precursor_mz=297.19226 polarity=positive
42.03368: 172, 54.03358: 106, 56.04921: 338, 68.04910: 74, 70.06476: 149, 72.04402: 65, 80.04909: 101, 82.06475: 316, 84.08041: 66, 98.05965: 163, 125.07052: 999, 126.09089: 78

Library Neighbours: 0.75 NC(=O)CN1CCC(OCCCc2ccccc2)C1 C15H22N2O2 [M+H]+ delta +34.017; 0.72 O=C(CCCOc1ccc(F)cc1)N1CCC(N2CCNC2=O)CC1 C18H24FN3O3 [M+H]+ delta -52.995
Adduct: [M+H]+
Neutral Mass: 296.1848
Formula: C14H24N4O3
Fragments: 125.07052 C6H9N2O+, 98.05965 C5H8NO+, 82.06475 C5H8N+, 80.04909 C5H6N+, 70.06476 C4H8N+, 56.04921 C3H6N+, 54.03358 C3H4N+, 42.03368 C2H4N+
Diagnostic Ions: 84.08041 = tetrahydropyridinium (piperidine type)
Groups: amide; piperidine; pyrazole
Smiles: CON1CCC(CC(=O)NC(C)c2nn(C)cc2O)CC1
Instrument: Orbitrap ID-X
Collision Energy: 60% (normalized)
